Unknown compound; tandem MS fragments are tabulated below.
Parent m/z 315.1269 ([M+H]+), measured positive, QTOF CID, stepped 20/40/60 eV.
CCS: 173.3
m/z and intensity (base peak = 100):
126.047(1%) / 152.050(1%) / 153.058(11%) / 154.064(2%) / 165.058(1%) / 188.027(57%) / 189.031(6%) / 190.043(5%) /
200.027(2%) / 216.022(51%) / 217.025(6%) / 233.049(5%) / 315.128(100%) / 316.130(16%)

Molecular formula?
C18H19ClN2O
What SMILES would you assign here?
CC1CCCCN1C(=O)c1cc(-c2ccccn2)ccc1Cl
